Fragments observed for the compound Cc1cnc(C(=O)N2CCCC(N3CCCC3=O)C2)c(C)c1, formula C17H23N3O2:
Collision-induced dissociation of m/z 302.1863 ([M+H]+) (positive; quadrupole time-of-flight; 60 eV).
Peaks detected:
MZ 77.039 INT 39 C6H5+ / MZ 79.054 INT 40 C6H7+ / MZ 106.066 INT 100 C7H8N+
